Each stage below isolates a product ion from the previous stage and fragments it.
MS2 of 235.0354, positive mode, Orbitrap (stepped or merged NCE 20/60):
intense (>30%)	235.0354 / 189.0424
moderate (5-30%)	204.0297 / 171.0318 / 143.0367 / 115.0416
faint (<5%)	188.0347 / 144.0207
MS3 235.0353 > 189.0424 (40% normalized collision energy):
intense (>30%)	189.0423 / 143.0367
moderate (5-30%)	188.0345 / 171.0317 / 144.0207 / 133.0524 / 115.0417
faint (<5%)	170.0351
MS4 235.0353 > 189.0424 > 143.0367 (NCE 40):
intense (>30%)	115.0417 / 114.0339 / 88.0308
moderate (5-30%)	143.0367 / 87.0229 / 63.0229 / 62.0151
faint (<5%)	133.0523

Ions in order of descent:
C10H7N2O5+ -(NO2)-> C10H7NO3+ -(CH2O2)-> C9H5NO+
Question: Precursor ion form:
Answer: [M+H]+
Question: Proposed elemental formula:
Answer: C10H6N2O5
Question: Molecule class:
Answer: Organoheterocyclic compounds > Quinolines and derivatives > Quinoline carboxylic acids
Question: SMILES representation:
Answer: O=C(O)c1c[nH]c2c([N+](=O)[O-])cccc2c1=O
